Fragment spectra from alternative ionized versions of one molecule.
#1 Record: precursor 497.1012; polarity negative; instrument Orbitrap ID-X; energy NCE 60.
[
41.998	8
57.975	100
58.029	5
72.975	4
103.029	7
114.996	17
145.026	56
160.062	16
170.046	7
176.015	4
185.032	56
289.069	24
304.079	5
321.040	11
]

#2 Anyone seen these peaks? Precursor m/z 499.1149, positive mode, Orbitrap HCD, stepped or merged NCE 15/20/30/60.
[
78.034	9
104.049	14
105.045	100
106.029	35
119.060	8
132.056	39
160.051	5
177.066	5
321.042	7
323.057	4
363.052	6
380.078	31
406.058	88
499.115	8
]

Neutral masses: 498.1085 from 497.1012 as [M-H]-, 498.1076 from 499.1149 as [M+H]+.
Formula	C23H17F3N6O2S
Fragments	from the [M-H]- precursor, 72.975 C2HOS-, 58.029 C2H4NO-, 41.998 CNO-
Smiles	O=C(CSc1nnc(-c2ccncc2)n1-c1cccc(C(F)(F)F)c1)NC(=O)Nc1ccccc1
